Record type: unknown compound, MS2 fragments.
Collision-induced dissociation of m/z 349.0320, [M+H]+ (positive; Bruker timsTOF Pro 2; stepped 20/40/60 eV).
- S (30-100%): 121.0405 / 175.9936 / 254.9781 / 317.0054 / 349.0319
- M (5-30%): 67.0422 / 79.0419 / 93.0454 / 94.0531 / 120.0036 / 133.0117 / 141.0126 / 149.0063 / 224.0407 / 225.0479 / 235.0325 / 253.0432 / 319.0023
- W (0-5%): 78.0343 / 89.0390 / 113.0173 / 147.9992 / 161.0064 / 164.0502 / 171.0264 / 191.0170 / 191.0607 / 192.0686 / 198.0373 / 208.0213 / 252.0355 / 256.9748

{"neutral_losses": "CH4O (methanol) to 317.0054", "formula": "C15H12N2O4S2", "rdbe": "11", "name": "methyl 3-[(pyridin-3-yl)sulfamoyl]-1-benzothiophene-2-carboxylate", "smiles": "COC(=O)c1sc2ccccc2c1S(=O)(=O)Nc1cccnc1"}
